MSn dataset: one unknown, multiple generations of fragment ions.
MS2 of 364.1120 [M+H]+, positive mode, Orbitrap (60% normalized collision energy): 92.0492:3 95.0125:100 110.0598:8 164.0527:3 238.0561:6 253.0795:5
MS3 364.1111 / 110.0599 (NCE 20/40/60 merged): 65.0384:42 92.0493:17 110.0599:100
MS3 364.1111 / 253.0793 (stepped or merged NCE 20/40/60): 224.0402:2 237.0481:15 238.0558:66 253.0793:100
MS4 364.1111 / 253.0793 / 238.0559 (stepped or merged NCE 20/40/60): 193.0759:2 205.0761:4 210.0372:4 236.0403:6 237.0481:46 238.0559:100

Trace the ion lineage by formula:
C20H18N3O2S+, minus C5H5NO2 gives C15H13N2S+, minus CH3 gives C14H10N2S+
- what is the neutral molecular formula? C20H17N3O2S
- Structure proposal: c1(N(Cc2ccccn2)C(=O)c2ccco2)nc2ccc(CC)cc2s1
